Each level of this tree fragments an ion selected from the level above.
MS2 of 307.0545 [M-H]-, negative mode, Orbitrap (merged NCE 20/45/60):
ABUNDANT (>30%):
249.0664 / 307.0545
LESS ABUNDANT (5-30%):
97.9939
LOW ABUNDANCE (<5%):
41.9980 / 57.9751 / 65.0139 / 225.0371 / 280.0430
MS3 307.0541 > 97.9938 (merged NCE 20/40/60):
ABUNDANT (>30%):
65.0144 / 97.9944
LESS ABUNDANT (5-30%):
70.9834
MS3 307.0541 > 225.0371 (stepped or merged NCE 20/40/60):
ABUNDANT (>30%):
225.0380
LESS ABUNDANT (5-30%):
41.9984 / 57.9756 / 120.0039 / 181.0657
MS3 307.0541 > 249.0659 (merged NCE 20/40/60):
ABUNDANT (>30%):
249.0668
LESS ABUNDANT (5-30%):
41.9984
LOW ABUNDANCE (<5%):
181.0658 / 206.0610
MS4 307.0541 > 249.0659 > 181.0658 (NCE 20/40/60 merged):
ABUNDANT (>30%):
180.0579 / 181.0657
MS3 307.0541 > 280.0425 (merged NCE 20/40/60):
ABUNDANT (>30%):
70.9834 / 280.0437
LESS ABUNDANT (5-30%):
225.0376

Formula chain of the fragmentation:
C17H11N2O2S- -(C14H9O2)-> C3H2N2S-
C17H11N2O2S- -(C2H2S)-> C15H9N2O2- -(C2N2O)-> C13H9O-
C17H11N2O2S- -(CHN)-> C16H10NO2S-
- Which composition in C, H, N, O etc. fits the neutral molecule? C17H12N2O2S
- Give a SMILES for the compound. O=C(c1ccccc1)c1ccc(C(=O)Nc2nccs2)cc1
